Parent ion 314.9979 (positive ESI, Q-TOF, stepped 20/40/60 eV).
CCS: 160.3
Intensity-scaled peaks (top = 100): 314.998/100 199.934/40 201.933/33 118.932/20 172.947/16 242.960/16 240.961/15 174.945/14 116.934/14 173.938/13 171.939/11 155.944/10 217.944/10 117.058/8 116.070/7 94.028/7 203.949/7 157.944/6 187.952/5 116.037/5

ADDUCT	[M+H]+
FRAGMENTS	240.961 C8H6BrN2O2+, 199.934 C6H3BrNO2+, 171.939 C5H3BrNO+, 155.944 C5H3BrN+, 116.070 C5H10NO2+
FORMULA	C11H11BrN2O4
GROUPS	carboxylic acid, amide, pyridine, aryl bromide
SMILES	O=C(O)CN(C(=O)c1c[nH]c(=O)c(Br)c1)C1CC1
